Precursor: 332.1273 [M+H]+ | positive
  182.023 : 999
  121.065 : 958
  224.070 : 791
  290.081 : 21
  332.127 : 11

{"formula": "C16H18ClN5O", "rdbe": "10", "groups": "methoxy, benzene ring, imidazole, pyrimidine, aryl chloride", "smiles": "COc1ccc(CNc2nc(Cl)nc3c2ncn3C(C)C)cc1", "instrument": "Orbitrap ID-X", "collision_energy": "30% (normalized)"}
